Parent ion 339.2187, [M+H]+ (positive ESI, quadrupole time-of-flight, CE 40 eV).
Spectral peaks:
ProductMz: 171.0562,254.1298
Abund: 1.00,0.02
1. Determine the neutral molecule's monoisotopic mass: 338.2107
2. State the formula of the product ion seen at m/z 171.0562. C10H7N2O+
3. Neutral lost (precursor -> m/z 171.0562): C10H20N2
4. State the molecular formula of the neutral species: C20H26N4O
5. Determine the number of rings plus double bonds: 10
6. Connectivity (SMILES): O=C(c1ccccc1-n1cccn1)N1CCCC(N2CCCCC2)C1
